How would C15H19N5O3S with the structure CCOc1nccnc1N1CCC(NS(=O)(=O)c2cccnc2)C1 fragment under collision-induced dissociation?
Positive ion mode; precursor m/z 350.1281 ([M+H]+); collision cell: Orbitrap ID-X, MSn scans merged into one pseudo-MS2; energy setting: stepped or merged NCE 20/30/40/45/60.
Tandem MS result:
350.1279 / 999 C15H20N5O3S+
322.0969 / 212 C13H16N5O3S+
192.1129 / 55 C10H14N3O+
164.0818 / 952 C8H10N3O+
163.0739 / 154 C8H9N3O+
162.0661 / 362 C8H8N3O+
152.0817 / 79 C7H10N3O+
147.0551 / 94 C8H7N2O+
144.0555 / 164 C8H6N3+
136.0504 / 180 C6H6N3O+
135.0551 / 57 C7H7N2O+
125.0581 / 66 C5H7N3O+
124.0503 / 186 C5H6N3O+
117.0446 / 72 C7H5N2+
97.0395 / 91 C4H5N2O+
93.0446 / 104 C5H5N2+
81.0446 / 47 C4H5N2+
69.0446 / 86 C3H5N2+
68.0493 / 62 C4H6N+
68.0130 / 100
